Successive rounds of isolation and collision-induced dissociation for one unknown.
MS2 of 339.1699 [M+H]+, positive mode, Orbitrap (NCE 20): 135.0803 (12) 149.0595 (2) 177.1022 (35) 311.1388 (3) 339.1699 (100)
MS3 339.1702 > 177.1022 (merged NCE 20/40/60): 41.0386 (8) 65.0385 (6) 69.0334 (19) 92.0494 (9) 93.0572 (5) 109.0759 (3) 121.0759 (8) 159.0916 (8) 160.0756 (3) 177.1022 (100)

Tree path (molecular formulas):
C20H23N2O3+ -(C10H10O2)-> C10H13N2O+
formula: C20H22N2O3
smiles: CCOc1ccc(CC(=O)Nc2cccc(N3CCCC3=O)c2)cc1
